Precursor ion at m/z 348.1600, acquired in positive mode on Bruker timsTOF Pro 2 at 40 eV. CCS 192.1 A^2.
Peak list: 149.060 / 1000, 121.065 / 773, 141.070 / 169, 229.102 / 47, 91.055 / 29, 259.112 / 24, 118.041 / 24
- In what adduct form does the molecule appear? [M+H]+
- If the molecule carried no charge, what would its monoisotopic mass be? 347.1521
- What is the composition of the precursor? C22H22NO3+
- Which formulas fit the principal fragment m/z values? 149.060 C9H9O2+; 141.070 C11H9+; 121.065 C8H9O+
- Suggest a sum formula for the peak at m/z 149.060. C9H9O2+
- If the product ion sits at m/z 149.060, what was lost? C13H13NO
- Do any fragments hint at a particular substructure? 91.055 = benzyl/tropylium
- Based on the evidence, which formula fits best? C22H21NO3
- What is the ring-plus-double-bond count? 13
- Predicted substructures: ester; amide; methoxy; benzene ring
- In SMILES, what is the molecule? COC(=O)c1ccc(CN(C)C(=O)Cc2ccc3ccccc3c2)cc1
